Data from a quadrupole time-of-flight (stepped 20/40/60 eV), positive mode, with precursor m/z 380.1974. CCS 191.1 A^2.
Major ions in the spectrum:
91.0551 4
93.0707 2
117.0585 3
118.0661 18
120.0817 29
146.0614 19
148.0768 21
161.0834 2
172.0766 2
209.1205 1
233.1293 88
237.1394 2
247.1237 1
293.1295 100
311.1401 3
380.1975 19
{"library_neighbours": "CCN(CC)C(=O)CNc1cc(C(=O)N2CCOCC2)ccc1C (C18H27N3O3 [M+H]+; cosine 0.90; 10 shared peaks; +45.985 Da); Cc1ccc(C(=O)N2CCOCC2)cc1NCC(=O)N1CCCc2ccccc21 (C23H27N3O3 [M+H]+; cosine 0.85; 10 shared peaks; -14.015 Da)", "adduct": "[M+H]+", "formula": "C22H25N3O3", "diagnostic_ions": "91.0551 = benzyl/tropylium", "smiles": "Cc1ccc(C(=O)N2CCOCC2)cc1NCC(=O)N1CCc2ccccc21", "name": "1-(2,3-dihydro-1H-indol-1-yl)-2-{[2-methyl-5-(morpholine-4-carbonyl)phenyl]amino}ethan-1-one"}
